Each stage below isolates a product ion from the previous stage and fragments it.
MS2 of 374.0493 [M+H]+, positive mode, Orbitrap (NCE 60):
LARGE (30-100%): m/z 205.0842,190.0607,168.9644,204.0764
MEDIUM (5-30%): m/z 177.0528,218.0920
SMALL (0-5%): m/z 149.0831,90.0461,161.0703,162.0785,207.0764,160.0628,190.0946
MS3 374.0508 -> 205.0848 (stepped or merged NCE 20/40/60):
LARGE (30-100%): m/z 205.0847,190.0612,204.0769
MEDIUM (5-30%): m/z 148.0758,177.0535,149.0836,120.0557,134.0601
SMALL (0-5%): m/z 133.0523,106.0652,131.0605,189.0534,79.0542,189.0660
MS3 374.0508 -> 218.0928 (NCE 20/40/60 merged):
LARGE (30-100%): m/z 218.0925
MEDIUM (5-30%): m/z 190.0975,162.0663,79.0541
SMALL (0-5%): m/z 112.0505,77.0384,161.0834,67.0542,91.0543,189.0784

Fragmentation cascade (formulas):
C17H17BrN3O2+ -(C7H6Br)-> C10H11N3O2+
C17H17BrN3O2+ -(C6H5Br)-> C11H12N3O2+
formula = C17H16BrN3O2
smiles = O=c1[nH]n2c(=O)c3c([nH]c2c1Cc1cccc(Br)c1)CCCC3
